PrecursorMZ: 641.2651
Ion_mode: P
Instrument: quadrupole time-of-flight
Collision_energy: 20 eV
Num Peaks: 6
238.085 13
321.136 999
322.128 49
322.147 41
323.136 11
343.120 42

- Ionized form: [2M+H]+
- Formula: C15H17FN4O3
